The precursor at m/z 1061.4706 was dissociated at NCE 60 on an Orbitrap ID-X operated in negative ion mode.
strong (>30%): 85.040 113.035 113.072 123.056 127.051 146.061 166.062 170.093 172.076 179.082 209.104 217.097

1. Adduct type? [M-H]-
2. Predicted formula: C54H66N10O13
3. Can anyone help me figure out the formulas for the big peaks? 217.097 C12H13N2O2-, 179.082 C9H11N2O2-, 146.061 C9H8NO-
4. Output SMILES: CC(NC(=O)C(Cc1ccccc1)NC(=O)C(CCC(N)=O)NC(=O)CNC(=O)C1CCCN1C(=O)C(Cc1ccccc1)NC(=O)C(N)Cc1ccc(O)cc1)C(=O)NC(Cc1ccccc1)C(=O)NC(CO)C(=O)O
5. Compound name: chemerin C-terminal peptide
